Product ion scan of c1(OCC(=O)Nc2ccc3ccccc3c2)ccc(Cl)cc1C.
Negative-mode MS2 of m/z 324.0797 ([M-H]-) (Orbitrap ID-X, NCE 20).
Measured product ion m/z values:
strong (>30%): 141.0105 [C7H6ClO-] 266.0730 [C17H13ClN-] 324.0786 [C19H15ClNO2-]
medium (5-30%): 143.0495
weak (<5%): 142.0652 [C10H8N-] 181.0052 [C9H6ClO2-]
